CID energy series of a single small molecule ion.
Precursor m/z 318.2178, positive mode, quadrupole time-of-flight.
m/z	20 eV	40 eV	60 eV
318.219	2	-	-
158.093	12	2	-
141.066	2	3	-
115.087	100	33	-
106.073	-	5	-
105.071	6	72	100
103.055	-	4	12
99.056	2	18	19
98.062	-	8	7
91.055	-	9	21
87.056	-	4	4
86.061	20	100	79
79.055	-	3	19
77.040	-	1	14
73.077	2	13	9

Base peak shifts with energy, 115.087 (C5H11N2O+) first, then 105.071 (C8H9+) at the top of the ramp.
1. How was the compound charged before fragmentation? [M+H]+
2. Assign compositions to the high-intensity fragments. 158.093 C6H12N3O2+; 115.087 C5H11N2O+; 105.071 C8H9+; 103.055 C8H7+; 99.056 C4H7N2O+; 86.061 C4H8NO+; 79.055 C6H7+; 77.040 C6H5+
3. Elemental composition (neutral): C18H27N3O2
4. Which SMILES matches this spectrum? CCC(NC(=O)N1CCNC(=O)CC1)C(C)(C)c1ccccc1
5. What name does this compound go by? N-(2-methyl-2-phenylpentan-3-yl)-5-oxo-1,4-diazepane-1-carboxamide
